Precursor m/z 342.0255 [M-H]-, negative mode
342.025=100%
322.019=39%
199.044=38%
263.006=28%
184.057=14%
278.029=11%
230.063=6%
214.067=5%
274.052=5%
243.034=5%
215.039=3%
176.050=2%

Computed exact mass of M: 343.0326
Which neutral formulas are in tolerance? C10H7F6N5S (+0.4 ppm), C14H11F2NO5S (+0.5 ppm), C11H16Cl2FN3O2S (+1.0 ppm), C10H19ClN3O2PS2 (-5.0 ppm); 105 CHNOPSFCl formulas within 10 ppm
Chemical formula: C14H11F2NO5S
Which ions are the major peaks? 322.019 C14H9FNO5S-, 278.029 C13H9FNO3S-, 263.006 C12H6FNO3S-
Predicted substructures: carboxylic acid; methoxy; aniline nitrogen; sulfonamide; benzene ring; aryl fluoride
Please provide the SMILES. COc1cc(F)cc(F)c1S(=O)(=O)Nc1cccc(C(=O)O)c1
Which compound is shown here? 3-(2,4-difluoro-6-methoxybenzenesulfonamido)benzoic acid
Instrument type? Bruker timsTOF Pro 2
Collision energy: 20 eV
CCS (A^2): 167.6
